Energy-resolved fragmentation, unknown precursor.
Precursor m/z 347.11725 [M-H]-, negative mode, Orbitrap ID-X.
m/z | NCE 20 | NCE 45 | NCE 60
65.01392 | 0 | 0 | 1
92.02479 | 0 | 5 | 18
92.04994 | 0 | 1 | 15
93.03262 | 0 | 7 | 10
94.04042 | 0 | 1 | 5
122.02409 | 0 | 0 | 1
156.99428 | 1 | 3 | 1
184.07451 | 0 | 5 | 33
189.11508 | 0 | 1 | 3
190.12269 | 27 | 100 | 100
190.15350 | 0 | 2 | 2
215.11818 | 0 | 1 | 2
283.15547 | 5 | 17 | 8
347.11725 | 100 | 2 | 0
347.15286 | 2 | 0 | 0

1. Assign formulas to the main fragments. 93.03262 C4H3N3-; 92.04994 C6H6N-; 92.02479 C4H2N3-
2. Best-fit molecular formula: C16H20N4O3S
3. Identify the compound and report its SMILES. c1ccnc(NS(=O)(=O)c2ccc(NC(=O)C(C)(C)CC)cc2)n1
